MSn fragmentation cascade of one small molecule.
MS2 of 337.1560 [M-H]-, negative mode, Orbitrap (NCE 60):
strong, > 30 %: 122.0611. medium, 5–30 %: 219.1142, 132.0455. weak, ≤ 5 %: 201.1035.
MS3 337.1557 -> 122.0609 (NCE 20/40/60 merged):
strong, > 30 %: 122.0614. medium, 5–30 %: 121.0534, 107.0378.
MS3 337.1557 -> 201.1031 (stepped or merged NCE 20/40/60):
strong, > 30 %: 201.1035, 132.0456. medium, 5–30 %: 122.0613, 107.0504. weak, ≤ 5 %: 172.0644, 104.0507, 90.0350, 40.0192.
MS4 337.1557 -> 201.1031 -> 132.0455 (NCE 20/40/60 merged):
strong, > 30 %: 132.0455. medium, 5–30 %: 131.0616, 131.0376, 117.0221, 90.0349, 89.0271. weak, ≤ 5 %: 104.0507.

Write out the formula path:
C20H21N2O3- -(C13H13NO2)-> C7H8NO-
C20H21N2O3- -(C8H8O2)-> C12H13N2O- -(C4H7N)-> C8H6NO-
Question: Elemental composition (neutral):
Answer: C20H22N2O3
Question: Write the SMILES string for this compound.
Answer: c1ccccc1CC(=O)N1CCCC1C(=O)Nc1ccc(C)cc1O
